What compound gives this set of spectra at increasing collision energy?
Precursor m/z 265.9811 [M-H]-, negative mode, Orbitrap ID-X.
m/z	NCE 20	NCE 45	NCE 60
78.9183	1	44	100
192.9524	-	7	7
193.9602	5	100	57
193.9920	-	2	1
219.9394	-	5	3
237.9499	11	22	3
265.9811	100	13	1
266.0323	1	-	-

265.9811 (C11H9BrNO2-) rules the low-energy spectrum, and 78.9183 (Br-) rules the high-energy one.
FRAGMENTS	237.9499 C9H5BrNO2-; 193.9602 C8H5BrN-; 78.9183 Br-
FORMULA	C11H10BrNO2
SMILES	CCOC(=O)c1c[nH]c2cc(Br)ccc12
NAME	ethyl 6-bromo-1H-indole-3-carboxylate
